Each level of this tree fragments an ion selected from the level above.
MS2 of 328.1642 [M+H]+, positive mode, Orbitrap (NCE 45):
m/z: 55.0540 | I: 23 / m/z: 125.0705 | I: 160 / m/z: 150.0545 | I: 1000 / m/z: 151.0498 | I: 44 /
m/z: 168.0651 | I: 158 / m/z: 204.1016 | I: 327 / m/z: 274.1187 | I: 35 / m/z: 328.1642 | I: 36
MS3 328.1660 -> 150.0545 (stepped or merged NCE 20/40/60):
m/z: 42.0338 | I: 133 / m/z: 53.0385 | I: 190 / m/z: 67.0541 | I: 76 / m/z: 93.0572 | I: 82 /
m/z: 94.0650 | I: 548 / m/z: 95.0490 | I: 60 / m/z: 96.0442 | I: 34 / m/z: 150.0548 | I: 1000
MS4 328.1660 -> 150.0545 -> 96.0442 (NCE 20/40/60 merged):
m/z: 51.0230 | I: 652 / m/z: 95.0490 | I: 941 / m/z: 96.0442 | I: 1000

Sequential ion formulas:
C18H22N3O3+ -(C10H14N2O)-> C8H8NO2+ -(C3H2O)-> C5H6NO+
Q: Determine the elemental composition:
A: C18H21N3O3
Q: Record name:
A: 1-(cyclopropylmethyl)-N-(6-methoxypyridin-3-yl)-4,6-dimethyl-2-oxo-1,2-dihydropyridine-3-carboxamide
Q: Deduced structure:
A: C(C1CC1)n1c(C)cc(C)c(C(=O)Nc2ccc(OC)nc2)c1=O
